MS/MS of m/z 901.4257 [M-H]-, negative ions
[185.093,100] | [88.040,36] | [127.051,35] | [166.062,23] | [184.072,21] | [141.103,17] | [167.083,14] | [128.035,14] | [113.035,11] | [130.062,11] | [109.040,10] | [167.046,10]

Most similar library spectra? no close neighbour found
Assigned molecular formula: C37H62N10O16
Propose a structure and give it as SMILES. CC(NC(=O)C1CCCN1C(=O)C(C)NC(=O)C(NC(=O)C(CCC(N)=O)NC(=O)C(CO)NC(=O)C(NC(=O)C(CCC(=O)O)NC(=O)C(N)C(C)O)C(C)O)C(C)C)C(=O)O
Identified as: Rhodopsin Epitope Tag
Instrument: Orbitrap ID-X
Which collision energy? NCE 60
